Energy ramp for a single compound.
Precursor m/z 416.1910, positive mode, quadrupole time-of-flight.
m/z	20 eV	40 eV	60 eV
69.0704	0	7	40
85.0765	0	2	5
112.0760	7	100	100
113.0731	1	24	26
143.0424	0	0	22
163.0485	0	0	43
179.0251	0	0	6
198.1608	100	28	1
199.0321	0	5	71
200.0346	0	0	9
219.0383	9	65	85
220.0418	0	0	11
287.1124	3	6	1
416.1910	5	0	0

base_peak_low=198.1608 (C10H20N3O+); base_peak_high=112.0760 (C6H10NO+)
{"adduct": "[M+H]+", "fragments": "219.0383 C8H6F3N2O2+, 198.1608 C10H20N3O+, 163.0485 C6H6F3N2+, 112.0760 C6H10NO+, 69.0704 C5H9+", "formula": "C18H24F3N5O3", "smiles": "C1CN(C(=O)N2CCCCC2)CCN1C(=O)Nc1cccn(CC(F)(F)F)c1=O", "name": "N-[2-oxo-1-(2,2,2-trifluoroethyl)-1,2-dihydropyridin-3-yl]-4-(piperidine-1-carbonyl)piperazine-1-carboxamide"}
